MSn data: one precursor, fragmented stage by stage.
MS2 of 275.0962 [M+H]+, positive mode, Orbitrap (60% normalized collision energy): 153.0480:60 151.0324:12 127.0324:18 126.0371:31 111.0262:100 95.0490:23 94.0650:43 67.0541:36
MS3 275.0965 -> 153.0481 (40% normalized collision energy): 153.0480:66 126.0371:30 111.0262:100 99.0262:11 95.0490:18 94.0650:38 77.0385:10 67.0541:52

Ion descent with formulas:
C13H15N4OS+ -(C6H6N2O)-> C7H9N2S+
Provide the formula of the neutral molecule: C13H14N4OS
Structural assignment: n1ccc(C(=O)NC2CCc3nc(N)sc3C2)cc1
